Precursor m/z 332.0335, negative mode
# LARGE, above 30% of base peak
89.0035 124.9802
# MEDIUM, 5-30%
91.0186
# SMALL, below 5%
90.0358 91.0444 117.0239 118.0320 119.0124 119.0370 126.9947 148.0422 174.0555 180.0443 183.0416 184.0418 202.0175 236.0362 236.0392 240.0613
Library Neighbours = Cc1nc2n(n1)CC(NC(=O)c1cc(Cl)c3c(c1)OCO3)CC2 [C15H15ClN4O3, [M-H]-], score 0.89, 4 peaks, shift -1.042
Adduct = [M-H]-
Neutral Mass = 333.0404
Candidate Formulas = C7H14ClF2N7S2 (-0.3 ppm), C16H12ClNO5 (+1.1 ppm), C8H17Cl2N5O3S (-6.4 ppm); 95 CHNOPSFCl formulas within 10 ppm
Formula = C16H12ClNO5
Precursor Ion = C16H11ClNO5-
Fragments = 124.9802 C6H2ClO-; 91.0186 C6H3O-; 89.0035 C6HO-
Smiles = COC(=O)c1cccc(NC(=O)c2cc(Cl)c3c(c2)OCO3)c1
Instrument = Bruker timsTOF Pro 2
Collision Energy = 60 eV
Ccs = 179.4
